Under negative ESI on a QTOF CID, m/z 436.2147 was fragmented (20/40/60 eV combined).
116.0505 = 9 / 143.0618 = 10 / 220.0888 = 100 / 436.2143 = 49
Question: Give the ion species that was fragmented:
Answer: [M-H]-
Question: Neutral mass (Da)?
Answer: 437.2216
Question: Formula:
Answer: C27H27N5O
Question: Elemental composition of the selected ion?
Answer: C27H26N5O-
Question: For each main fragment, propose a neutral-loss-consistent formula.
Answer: 220.0888 C14H10N3-; 143.0618 C9H7N2-; 116.0505 C8H6N-
Question: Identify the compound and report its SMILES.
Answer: O=C(NC1CCN(Cc2ccccc2)CC1)c1cn(-c2ccccc2)nc1-c1cccnc1
Question: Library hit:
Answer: N-(1-benzylpiperidin-4-yl)-1-phenyl-3-(pyridin-3-yl)-1H-pyrazole-4-carboxamide
